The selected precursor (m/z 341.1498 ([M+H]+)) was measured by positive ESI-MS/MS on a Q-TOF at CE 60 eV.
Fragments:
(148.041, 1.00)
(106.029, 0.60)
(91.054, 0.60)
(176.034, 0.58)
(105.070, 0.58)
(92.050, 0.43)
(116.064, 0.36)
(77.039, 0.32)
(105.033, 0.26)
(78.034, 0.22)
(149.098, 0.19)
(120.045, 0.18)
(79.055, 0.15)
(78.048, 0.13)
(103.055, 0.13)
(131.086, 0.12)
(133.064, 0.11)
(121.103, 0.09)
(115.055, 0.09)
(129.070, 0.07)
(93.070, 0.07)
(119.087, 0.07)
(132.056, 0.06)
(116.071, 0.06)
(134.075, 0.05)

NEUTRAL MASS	340.1423
PRECURSOR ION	C19H21N2O4+
FRAGMENTS	176.034 C9H6NO3+; 148.041 C8H6NO2+; 116.064 C9H8+; 106.029 C6H4NO+; 105.070 C8H9+; 92.050 C6H6N+; 91.054 C7H7+; 77.039 C6H5+
DIAGNOSTIC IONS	105.033 = benzoyl; 91.054 = benzyl/tropylium; 77.039 = phenyl
FORMULA	C19H20N2O4
RDBE	11
GROUPS	amide; lactam; phenol; benzene ring
SMILES	Cc1cc(CCNC(=O)c2ccc3c(c2)OCC(=O)N3)cc(C)c1O
